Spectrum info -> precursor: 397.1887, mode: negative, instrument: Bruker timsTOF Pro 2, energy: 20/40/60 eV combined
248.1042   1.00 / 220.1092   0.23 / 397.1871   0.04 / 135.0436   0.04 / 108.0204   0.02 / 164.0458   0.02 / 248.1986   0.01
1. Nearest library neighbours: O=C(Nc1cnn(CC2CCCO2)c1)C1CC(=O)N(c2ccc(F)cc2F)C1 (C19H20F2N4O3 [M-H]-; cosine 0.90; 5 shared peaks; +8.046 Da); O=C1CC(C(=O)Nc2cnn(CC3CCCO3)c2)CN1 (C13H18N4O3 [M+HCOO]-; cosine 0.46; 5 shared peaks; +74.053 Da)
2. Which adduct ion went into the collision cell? [M-H]-
3. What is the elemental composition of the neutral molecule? C21H26N4O4
4. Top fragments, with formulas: 248.1042 C12H14N3O3-; 220.1092 C11H14N3O2-
5. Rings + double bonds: 11
6. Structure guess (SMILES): Cc1ccc(OC)c(N2CC(C(=O)Nc3cnn(CC4CCCO4)c3)CC2=O)c1
